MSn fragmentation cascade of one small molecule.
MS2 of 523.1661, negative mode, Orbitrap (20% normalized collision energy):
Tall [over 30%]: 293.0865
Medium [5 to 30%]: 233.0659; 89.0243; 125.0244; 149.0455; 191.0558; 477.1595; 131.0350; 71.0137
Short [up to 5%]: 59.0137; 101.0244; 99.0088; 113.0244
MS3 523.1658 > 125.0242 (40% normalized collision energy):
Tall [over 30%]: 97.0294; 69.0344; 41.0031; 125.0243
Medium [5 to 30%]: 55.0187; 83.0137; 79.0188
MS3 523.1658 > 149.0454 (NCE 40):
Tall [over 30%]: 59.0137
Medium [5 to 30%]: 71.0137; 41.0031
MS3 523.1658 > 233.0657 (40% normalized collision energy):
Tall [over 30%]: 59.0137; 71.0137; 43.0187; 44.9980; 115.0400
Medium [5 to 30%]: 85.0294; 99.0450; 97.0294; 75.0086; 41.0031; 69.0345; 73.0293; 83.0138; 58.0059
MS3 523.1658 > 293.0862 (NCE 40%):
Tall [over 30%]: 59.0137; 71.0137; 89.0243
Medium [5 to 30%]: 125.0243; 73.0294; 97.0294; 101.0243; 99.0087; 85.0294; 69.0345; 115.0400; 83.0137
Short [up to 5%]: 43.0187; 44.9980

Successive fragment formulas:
C21H31O15- -(C15H26O12)-> C6H5O3-
C21H31O15- -(C16H22O10)-> C5H9O5-
C21H31O15- -(C12H18O8)-> C9H13O7-
C21H31O15- -(C10H14O6)-> C11H17O9-
1. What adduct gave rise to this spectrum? [M+HCOO]-
2. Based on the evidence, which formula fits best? C20H30O13
3. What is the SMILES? COc1cc(OC2OC(COC3OCC(O)C(O)C3O)C(O)C(O)C2O)cc(OC)c1OC
